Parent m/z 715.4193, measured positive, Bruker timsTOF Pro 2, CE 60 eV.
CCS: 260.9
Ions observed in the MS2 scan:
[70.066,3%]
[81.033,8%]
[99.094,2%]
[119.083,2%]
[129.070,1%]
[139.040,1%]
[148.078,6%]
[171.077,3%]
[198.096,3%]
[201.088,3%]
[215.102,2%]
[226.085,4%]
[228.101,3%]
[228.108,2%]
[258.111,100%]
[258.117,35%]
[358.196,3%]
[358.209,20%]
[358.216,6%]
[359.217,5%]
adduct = [2M+H]+
formula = C20H27N3O3
groups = amide; methoxy; tertiary amine; benzene ring; piperazine; furan
name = 5-(methoxymethyl)-N-({4-[(4-methylpiperazin-1-yl)methyl]phenyl}methyl)furan-2-carboxamide
smiles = COCc1ccc(C(=O)NCc2ccc(CN3CCN(C)CC3)cc2)o1
